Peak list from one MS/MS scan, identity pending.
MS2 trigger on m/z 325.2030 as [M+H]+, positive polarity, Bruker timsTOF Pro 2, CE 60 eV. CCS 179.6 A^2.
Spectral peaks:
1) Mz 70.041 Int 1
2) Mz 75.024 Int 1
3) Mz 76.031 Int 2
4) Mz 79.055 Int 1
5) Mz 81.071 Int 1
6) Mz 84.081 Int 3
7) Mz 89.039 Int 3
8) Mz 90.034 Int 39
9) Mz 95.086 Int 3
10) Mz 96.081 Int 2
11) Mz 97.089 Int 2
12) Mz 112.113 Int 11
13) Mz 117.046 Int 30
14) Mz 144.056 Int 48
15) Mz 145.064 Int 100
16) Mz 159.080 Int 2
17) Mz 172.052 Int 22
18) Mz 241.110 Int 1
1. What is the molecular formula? C19H24N4O
2. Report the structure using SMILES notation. c1ccc(C(=O)N2CCCC(C)(C)C2CC=C)cc1-n1cncn1
